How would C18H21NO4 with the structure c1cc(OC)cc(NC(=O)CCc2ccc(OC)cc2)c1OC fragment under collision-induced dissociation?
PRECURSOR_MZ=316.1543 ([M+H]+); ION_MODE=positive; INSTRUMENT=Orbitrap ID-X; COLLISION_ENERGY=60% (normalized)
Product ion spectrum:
# m/z Int. Annotation
121.0645 100 C8H9O+
139.0625 66 C7H9NO2+
154.0860 15 C8H12NO2+
